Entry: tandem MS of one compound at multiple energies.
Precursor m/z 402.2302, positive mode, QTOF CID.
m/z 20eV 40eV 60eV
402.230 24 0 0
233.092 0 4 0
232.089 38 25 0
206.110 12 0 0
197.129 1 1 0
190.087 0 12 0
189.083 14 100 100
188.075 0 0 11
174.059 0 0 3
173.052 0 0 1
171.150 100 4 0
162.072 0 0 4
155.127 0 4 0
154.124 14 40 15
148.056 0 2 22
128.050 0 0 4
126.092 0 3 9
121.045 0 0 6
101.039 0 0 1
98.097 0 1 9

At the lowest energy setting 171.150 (C9H19N2O+) is the base peak; at the highest, 189.083 (C11H10FN2+) is.
Question: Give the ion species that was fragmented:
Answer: [M+H]+
Question: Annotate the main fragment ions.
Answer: 232.089 C12H11FN3O+; 206.110 C11H13FN3+; 189.083 C11H10FN2+; 188.075 C11H9FN2+; 171.150 C9H19N2O+; 154.124 C9H16NO+
Question: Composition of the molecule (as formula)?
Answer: C21H28FN5O2
Question: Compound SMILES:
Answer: Cn1ccnc1C(NC(=O)NCCCN1CCCCCC1=O)c1cccc(F)c1
